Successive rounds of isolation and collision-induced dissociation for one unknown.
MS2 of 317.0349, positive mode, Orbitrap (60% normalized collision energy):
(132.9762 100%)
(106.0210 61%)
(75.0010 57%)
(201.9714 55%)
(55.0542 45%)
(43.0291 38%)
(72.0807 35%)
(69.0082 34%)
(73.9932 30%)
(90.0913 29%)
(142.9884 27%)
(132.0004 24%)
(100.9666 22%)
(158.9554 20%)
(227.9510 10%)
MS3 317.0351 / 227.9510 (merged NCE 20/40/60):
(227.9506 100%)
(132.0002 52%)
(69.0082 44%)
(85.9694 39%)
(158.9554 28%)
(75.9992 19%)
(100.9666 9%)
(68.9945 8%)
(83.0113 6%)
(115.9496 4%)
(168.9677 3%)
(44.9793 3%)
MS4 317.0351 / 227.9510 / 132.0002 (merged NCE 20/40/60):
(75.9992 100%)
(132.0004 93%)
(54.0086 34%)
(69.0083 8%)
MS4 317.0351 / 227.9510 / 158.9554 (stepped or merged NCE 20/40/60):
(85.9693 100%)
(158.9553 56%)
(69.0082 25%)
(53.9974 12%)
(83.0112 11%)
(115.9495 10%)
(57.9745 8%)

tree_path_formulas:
C8H12F3N4O2S2+, minus C4H11NO gives C4HF3N3OS2+, minus CF3 gives C3HN3OS2+
What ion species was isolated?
[M+H]+
Give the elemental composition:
C8H11F3N4O2S2
Structure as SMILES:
CC(CO)CNC(=O)Nc1nnc(SC(F)(F)F)s1
